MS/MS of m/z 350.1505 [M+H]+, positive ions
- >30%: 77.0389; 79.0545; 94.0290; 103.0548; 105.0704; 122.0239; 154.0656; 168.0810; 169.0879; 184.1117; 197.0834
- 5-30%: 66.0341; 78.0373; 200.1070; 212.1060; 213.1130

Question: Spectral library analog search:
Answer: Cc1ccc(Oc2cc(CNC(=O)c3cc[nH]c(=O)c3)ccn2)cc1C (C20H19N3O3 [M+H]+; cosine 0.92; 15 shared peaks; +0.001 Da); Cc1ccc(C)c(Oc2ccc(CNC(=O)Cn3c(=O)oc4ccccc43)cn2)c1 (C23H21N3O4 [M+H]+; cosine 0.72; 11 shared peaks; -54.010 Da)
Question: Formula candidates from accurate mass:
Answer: C9H24FN5O6S (+0.3 ppm), C20H19N3O3 (+1.7 ppm), C15H19F4N3O2 (+5.4 ppm); 66 CHNOPSFCl formulas within 10 ppm
Question: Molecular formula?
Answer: C20H19N3O3
Question: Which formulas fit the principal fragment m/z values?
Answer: 122.0239 C6H4NO2+, 105.0704 C8H9+, 94.0290 C5H4NO+, 79.0545 C6H7+, 77.0389 C6H5+
Question: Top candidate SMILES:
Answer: Cc1cccc(Oc2cc(CNC(=O)c3cc[nH]c(=O)c3)ccn2)c1C
Question: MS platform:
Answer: Bruker timsTOF Pro 2
Question: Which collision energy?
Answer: 60 eV
Question: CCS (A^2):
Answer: 183.1
